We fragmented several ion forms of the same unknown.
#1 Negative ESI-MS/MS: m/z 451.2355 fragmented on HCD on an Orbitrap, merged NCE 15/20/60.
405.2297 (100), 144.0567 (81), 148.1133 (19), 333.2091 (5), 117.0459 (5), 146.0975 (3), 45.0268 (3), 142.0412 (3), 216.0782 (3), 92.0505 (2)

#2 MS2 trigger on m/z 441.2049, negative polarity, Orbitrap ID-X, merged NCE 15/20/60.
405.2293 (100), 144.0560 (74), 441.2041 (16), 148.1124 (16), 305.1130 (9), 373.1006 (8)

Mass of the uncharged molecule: 406.2373 from 451.2355 as [M+HCOO]-; 406.2355 from 441.2049 as [M+Cl]-.
{"formula": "C24H30N4O2", "fragments": "from the [M+HCOO]- precursor, 405.2297 C24H29N4O2-; 333.2091 C21H25N4-; 148.1133 C10H14N-; 146.0975 C10H12N-; 144.0567 C8H6N3-", "smiles": "CCCCN(CCCNc1nc(C(=O)OCC)nc2ccccc12)c1ccccc1"}
